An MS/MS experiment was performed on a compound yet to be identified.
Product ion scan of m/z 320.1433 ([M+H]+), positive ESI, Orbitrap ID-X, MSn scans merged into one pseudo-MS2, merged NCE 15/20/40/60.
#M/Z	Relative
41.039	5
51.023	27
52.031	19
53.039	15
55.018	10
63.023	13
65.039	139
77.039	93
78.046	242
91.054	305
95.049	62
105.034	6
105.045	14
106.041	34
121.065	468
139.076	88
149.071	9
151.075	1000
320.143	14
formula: C16H21N3O2S
smiles: COc1ccc(CNCCCSc2ncccn2)c(OC)c1
